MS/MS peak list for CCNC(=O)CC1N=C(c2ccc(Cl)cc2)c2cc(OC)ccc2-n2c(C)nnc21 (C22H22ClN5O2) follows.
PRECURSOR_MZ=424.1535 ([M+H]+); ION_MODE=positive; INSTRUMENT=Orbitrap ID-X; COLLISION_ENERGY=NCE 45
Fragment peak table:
over 30% | 310.074 [C17H13ClN3O+] 337.085 [C18H14ClN4O+]
5 to 30% | 109.051 137.015 270.068 [C16H13ClNO+] 285.079 [C16H14ClN2O+] 302.117 [C15H17ClN5+] 311.082 323.095 [C19H16ClN2O+] 336.089 [C19H15ClN3O+] 338.093 351.098 379.095 [C20H16ClN4O2+] 424.153 [C22H23ClN5O2+]
up to 5% | 296.058 309.081 312.090 353.115 [C19H18ClN4O+]
